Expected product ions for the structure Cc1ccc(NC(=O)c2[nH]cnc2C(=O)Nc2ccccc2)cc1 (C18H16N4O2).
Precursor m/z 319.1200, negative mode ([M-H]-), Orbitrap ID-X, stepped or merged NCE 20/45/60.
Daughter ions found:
Ion m/z	Relative	Annotation
319.120	1.000	C18H15N4O2-
67.030	0.787	C3H3N2-
186.066	0.134	C10H8N3O-
200.082	0.121	C11H10N3O-
41.998	0.098	CNO-
143.061	0.031
212.046	0.020	C11H6N3O2-
